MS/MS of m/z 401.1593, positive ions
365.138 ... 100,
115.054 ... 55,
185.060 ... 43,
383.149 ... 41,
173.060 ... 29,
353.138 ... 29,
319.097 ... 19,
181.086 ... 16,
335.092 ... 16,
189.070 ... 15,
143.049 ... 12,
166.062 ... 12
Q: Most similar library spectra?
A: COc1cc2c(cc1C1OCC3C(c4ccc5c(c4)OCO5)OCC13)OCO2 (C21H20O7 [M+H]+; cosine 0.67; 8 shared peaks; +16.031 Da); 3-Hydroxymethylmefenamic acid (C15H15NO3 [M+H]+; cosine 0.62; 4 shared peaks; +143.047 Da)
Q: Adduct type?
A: [M+H-H2O]+
Q: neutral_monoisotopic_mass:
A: 418.1628
Q: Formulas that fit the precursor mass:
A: C22H26O8 (-0.4 ppm), C21H24F2N4OS (-3.1 ppm), C21H29F3OS2 (+3.3 ppm); 83 CHNOPSFCl formulas within 5 ppm
Q: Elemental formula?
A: C22H26O8
Q: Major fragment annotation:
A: 383.149 C22H23O6+; 365.138 C22H21O5+; 185.060 C12H9O2+; 173.060 C11H9O2+; 115.054 C9H7+
Q: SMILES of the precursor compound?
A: COc1cc(C2c3cc4c(cc3C(O)C(CO)C2CO)OCO4)cc(OC)c1OC
Q: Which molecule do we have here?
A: Picropodophyllol
Q: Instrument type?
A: Orbitrap ID-X, MSn scans merged into one pseudo-MS2
Q: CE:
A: stepped or merged NCE 15/20/40/60
